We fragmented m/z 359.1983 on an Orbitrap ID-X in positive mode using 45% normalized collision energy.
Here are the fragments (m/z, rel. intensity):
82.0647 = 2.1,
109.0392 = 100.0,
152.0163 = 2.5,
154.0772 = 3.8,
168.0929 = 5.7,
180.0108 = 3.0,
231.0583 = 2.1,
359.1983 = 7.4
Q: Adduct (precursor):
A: [M+H]+
Q: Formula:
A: C18H23FN6O
Q: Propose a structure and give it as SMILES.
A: CCc1ncnc(N2CCC3CN(C(=O)c4ccnn4C)CC3C2)c1F
